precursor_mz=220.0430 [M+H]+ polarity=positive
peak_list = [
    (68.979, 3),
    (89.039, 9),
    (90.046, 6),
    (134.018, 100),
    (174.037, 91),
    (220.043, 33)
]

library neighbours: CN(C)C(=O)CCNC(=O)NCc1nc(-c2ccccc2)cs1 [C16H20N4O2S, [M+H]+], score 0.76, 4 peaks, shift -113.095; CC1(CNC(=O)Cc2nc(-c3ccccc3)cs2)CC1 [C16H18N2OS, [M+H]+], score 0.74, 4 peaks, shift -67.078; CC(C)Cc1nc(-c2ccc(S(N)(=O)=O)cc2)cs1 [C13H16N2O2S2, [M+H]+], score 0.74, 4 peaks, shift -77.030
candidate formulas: C9H3F2N5 (+0.3 ppm), C5H8F3NO5 (+1.2 ppm), C11H9NO2S (+1.5 ppm), C6H12F3NS2 (-2.8 ppm); 6 CHNOPSFCl formulas within 5 ppm
formula: C11H9NO2S
neutral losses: CH2O2 (formic acid (or H2O + CO)) to 174.037
smiles: O=C(O)Cc1nc(-c2ccccc2)cs1
instrument: Orbitrap ID-X, MSn scans merged into one pseudo-MS2
collision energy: NCE 20/30/40/60 merged
